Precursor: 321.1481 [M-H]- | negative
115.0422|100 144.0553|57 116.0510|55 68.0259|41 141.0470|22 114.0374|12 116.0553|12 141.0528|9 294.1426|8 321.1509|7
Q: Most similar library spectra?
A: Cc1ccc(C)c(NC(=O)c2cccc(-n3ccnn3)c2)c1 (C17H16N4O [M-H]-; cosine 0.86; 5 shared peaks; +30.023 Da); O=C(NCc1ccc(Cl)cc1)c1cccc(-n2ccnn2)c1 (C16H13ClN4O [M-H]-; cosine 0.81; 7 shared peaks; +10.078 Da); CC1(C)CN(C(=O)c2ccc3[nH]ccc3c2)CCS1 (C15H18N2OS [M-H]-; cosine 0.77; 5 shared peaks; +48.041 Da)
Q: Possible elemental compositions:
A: C17H18N6O (+3.6 ppm), C15H28FO2PS (+6.9 ppm), C14H28ClN2O2P (-7.2 ppm), C18H23FO4 (-8.3 ppm); 37 CHNOPSFCl formulas within 10 ppm
Q: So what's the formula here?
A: C17H18N6O
Q: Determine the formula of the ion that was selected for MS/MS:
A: C17H17N6O-
Q: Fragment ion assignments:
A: 116.0510 C8H6N-; 115.0422 C8H5N-; 68.0259 C2H2N3-
Q: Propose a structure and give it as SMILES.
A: CN(C)c1ncccc1CNC(=O)c1cccc(-n2ccnn2)c1
Q: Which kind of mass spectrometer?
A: Bruker timsTOF Pro 2
Q: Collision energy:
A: 40 eV
Q: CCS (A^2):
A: 184.2
